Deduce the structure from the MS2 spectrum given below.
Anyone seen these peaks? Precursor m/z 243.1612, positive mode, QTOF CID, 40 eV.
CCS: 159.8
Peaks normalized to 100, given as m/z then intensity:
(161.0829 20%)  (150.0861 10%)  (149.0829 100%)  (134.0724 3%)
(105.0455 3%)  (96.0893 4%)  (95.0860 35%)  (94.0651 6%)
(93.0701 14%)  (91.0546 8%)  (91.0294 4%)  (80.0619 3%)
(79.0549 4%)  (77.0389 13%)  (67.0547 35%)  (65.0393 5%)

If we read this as [M+H]+, the neutral should be 243.1612 - 1.0073 = 242.1539 Da.
5 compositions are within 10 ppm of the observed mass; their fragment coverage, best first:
C14H18N4 +3.2 ppm, 95%
C11H19FN4O -1.5 ppm, 46%
C13H23ClN2 -4.3 ppm, 38%
The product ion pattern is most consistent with C14H18N4 (mass error +3.2 ppm, RDBE 8).
Observed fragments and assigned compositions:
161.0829 C8H9N4+, loss of C6H10
149.0829 C7H9N4+, loss of C7H10
95.0860 C7H11+, loss of C7H8N4
94.0651 C6H8N+, loss of C8H11N3
93.0701 C7H9+, loss of C7H10N4
91.0546 C7H7+, loss of C7H12N4
77.0389 C6H5+, loss of C8H14N4
67.0547 C5H7+, loss of C9H12N4
65.0393 C5H5+, loss of C9H14N4
Portions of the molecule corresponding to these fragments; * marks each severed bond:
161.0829 *CNc1nnc(C)c(C)c1C#N
149.0829 *Nc1nnc(C)c(C)c1C#N
95.0860 *CC1CC=CCC1
93.0701 *CC1CC=CCC1
Assigned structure c1(C#N)c(NCC2CC=CCC2)nnc(C)c1C; molecular formula C14H18N4.
